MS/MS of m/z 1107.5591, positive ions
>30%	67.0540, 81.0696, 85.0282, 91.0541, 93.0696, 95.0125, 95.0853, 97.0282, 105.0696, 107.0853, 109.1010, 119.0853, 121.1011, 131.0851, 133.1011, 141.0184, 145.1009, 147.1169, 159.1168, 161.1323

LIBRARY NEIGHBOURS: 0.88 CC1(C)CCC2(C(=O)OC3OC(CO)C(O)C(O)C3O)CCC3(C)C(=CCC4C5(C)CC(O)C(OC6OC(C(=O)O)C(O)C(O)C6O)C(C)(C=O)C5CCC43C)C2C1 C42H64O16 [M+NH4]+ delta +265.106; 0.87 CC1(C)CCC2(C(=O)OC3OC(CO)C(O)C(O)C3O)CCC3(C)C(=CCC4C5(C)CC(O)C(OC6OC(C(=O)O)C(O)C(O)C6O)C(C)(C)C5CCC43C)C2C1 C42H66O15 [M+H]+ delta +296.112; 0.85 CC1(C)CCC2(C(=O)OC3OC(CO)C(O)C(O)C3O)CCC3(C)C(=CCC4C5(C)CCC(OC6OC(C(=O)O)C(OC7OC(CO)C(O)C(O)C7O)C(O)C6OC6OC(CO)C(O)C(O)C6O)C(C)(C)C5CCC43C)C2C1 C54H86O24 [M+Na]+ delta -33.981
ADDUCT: [M+H]+
FORMULA: C53H86O24
FRAGMENTS: 141.0184 C6H5O4+, 95.0125 C5H3O2+, 85.0282 C4H5O2+
CLASS: Prenol lipids / Terpene glycosides
SMILES: CC1(C)CC2C3=CCC4C5(C)CCC(OC6OC(C(=O)O)C(O)C(O)C6OC6OC(CO)C(O)C(O)C6O)C(C)(CO)C5CCC4(C)C3(C)CCC2(C)C(OC2OCC(O)C(OC3OC(CO)C(O)C(O)C3O)C2O)C1O
INSTRUMENT: Orbitrap ID-X
COLLISION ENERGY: NCE 60
